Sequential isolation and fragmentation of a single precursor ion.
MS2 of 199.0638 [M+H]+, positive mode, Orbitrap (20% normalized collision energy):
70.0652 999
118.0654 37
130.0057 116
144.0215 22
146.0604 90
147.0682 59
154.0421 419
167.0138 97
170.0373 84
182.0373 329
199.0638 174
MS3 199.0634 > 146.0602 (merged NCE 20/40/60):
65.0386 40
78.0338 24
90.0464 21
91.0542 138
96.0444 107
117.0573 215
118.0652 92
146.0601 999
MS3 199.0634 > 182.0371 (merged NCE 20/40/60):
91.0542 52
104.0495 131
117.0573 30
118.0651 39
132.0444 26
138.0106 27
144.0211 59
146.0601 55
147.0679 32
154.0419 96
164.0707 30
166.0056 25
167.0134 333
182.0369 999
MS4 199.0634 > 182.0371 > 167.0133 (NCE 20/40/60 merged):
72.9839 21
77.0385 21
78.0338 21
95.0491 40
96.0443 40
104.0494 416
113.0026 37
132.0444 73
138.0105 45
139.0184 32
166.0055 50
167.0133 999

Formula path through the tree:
C9H12ClN2O+ -(ClH4N)-> C9H8NO+
C9H12ClN2O+ -(H3N)-> C9H9ClNO+ -(CH3)-> C8H6ClNO+
FORMULA	C9H11ClN2O
SMILES	Clc1ccc(OCC2CCN2)cn1
NAME	Tebanicline
